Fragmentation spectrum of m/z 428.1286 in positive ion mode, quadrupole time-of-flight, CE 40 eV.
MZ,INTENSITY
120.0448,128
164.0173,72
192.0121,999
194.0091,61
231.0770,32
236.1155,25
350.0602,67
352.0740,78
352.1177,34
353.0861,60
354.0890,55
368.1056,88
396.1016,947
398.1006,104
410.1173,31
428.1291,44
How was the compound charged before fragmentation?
[M+H]+
Exact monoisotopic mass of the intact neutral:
427.1202
Annotated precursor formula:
C21H22N3O5S+
Determine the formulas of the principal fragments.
396.1016 C20H18N3O4S+; 368.1056 C19H18N3O3S+; 352.0740 C18H14N3O3S+; 192.0121 C9H6NO2S+; 120.0448 C7H6NO+
m/z 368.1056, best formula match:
C19H18N3O3S+
Observed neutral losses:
CH4O (methanol) to 396.1016
Based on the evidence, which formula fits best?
C21H21N3O5S
Sum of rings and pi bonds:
13
Functional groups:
ester; amide; methoxy; aniline nitrogen; benzene ring; morpholine; furan
Name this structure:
methyl 2-[2-(5-methylfuran-2-yl)-1,3-thiazole-4-amido]-5-(morpholin-4-yl)benzoate
Annotated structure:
COC(=O)c1cc(N2CCOCC2)ccc1NC(=O)c1csc(-c2ccc(C)o2)n1
